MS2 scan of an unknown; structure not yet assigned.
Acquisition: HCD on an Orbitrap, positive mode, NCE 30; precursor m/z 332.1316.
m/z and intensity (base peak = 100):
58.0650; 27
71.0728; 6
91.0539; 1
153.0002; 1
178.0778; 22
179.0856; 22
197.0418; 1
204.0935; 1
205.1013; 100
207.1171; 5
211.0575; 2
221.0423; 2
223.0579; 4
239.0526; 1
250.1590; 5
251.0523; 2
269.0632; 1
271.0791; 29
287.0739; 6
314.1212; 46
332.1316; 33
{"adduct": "[M+H]+", "neutral_losses": "H2O (water) to 314.1212; C2H7N (dimethylamine or ethylamine) to 287.0739", "formula": "C18H21NO3S", "rdbe": "9", "smiles": "CN(C)CCC1c2ccccc2C(O)c2ccccc2S1(=O)=O"}
